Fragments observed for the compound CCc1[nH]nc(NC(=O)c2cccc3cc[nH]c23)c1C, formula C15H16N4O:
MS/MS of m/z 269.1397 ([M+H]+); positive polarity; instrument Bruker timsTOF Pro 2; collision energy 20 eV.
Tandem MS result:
116.0498 (2, C8H6N+), 118.0656 (4, C8H8N+), 126.1030 (9, C6H12N3+), 144.0450 (100, C9H6NO+), 152.0823 (8, C7H10N3O+), 251.1297 (24, C15H15N4+), 269.1402 (44, C15H17N4O+)
